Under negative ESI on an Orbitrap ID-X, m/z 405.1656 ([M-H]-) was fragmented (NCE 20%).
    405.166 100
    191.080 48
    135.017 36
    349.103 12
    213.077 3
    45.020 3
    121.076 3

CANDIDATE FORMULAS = C19H21F3N6O (0.0 ppm), C13H29ClF2N6O2S (-0.1 ppm), C19H29F2O5P (+2.0 ppm), C24H23F5 (+2.2 ppm); 69 CHNOPSFCl formulas within 5 ppm
FORMULA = C19H21F3N6O
FRAGMENTS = 349.103 C15H12F3N6O-; 191.080 C8H10F3N2-; 135.017 C4H2F3N2-
NEUTRAL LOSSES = C4H8 (butene) to 349.103
SMILES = Cc1cc(C)n(-c2ccc(NC(=O)c3cnn(C(C)(C)C)c3C(F)(F)F)cn2)n1
